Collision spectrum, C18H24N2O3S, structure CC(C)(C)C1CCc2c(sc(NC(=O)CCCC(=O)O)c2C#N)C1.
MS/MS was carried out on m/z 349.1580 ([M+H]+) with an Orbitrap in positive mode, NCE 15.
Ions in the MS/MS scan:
(114.055 5)
(162.037 6)
(218.100 4)
(220.133 3)
(235.127 57)
(331.148 100)
(332.131 3)
(349.158 12)
